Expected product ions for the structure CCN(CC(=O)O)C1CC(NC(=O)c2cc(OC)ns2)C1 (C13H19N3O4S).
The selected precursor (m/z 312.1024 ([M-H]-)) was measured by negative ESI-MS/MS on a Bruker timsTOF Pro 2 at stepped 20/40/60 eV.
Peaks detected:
(81.9746 222), (102.0551 160), (114.0013 114), (154.0871 112), (197.0931 528), (312.1015 1000)
CCS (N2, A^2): 193.9
